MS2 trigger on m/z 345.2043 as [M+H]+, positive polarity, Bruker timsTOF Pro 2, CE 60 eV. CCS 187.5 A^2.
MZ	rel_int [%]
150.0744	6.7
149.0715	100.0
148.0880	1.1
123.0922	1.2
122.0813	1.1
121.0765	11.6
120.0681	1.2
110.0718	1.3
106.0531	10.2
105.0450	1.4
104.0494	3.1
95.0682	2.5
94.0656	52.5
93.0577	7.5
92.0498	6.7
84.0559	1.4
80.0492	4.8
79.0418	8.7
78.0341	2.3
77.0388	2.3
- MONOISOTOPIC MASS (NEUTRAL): 344.1961
- What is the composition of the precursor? C17H25N6O2+
- Base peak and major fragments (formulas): 149.0715 C8H9N2O+, 121.0765 C7H9N2+, 94.0656 C6H8N+
- m/z 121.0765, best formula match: C7H9N2+
- From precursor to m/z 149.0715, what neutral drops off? C9H16N4O
- Which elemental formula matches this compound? C17H24N6O2
- Determine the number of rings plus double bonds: 9
- Does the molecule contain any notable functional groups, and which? amide; alcohol; aniline nitrogen; pyridine
- Compound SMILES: CN(C)c1ccc(C(=O)NCC2CC(c3nncn3C)CC2O)cn1
